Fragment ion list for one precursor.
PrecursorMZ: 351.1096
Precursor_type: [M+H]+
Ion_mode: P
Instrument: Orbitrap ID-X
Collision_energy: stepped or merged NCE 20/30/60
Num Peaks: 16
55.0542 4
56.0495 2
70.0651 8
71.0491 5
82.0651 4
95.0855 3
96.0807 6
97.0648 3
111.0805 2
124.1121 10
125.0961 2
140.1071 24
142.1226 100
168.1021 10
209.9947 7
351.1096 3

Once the [M+H]+ adduct is accounted for, M = 351.1096 - 1.0073 = 350.1023 Da.
49 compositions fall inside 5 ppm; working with C13H17F3N4O2S (-0.3 ppm; RDBE 6).
Working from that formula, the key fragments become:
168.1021 C9H14NO2+, loss of C4H4F3N3S
142.1226 C8H16NO+, loss of C5H2F3N3OS
140.1071 C8H14NO+, loss of C5H4F3N3OS
124.1121 C8H14N+, loss of C5H4F3N3O2S
70.0651 C4H8N+, loss of C9H10F3N3O2S; pyrrolinium (proline/pyrrolidine immonium)
The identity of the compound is O=C(Nc1nnc(CC(F)(F)F)s1)N1CCCC1C1CCCO1, formula C13H17F3N4O2S.
